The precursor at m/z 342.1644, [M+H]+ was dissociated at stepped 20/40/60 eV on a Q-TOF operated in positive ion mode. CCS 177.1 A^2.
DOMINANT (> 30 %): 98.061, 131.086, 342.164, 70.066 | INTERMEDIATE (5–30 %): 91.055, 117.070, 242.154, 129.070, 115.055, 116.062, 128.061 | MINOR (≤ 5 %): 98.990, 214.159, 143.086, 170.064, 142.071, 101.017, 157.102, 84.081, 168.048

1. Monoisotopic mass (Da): 341.1562
2. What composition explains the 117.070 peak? C9H9+
3. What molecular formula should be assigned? C19H23N3OS
4. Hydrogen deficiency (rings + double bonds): 10
5. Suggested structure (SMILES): c1ccc2c(c1)C(CC1CCCN1C(=O)c1snnc1C)CCC2
